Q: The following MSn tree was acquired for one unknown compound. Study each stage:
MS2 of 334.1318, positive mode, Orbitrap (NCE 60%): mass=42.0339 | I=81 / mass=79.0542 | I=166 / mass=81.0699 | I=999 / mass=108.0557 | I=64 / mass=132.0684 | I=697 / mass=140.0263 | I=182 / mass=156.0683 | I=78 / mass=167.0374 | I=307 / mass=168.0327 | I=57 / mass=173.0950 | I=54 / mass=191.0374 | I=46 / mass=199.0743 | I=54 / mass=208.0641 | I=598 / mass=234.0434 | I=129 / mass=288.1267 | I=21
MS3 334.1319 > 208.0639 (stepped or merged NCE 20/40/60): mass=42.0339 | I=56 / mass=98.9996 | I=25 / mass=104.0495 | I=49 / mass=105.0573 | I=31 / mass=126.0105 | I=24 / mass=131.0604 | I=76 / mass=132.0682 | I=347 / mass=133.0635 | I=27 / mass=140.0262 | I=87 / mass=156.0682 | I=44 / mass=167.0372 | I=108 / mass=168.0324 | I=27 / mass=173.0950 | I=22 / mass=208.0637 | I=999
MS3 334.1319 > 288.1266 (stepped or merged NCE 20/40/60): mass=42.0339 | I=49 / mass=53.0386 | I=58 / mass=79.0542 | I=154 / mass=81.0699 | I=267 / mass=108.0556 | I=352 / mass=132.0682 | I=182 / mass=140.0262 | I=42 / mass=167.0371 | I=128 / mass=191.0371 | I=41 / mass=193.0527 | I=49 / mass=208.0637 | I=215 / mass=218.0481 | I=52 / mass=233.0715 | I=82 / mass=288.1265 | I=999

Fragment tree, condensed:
C17H21ClN3O2+ -(C7H10O2)-> C10H11ClN3+
C17H21ClN3O2+ -(CH2O2)-> C16H19ClN3+
adduct	[M+H]+
formula	C17H20ClN3O2
smiles	Cc1cc(NC(=O)C2CCC(C)(C)O2)n(-c2ccc(Cl)cc2)n1
name	N-[1-(4-chlorophenyl)-3-methyl-1H-pyrazol-5-yl]-5,5-dimethyloxolane-2-carboxamide
